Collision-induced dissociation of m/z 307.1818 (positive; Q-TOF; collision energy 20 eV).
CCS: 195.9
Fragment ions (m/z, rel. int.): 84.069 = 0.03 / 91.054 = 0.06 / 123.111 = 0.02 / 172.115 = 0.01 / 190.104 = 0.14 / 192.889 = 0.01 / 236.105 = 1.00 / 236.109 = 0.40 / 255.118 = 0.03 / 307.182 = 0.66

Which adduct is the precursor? [M+H]+. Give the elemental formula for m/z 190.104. C12H13FN+. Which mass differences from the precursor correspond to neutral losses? C4H9N (pyrrolidine) to 236.109. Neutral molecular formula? C17H23FN2O2. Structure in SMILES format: O=C(c1ccc(CN2CCCC2)cc1)N1CC(F)CC1CO. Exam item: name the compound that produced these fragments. [(2S,4S)-4-fluoro-1-{4-[(pyrrolidin-1-yl)methyl]benzoyl}pyrrolidin-2-yl]methanol.
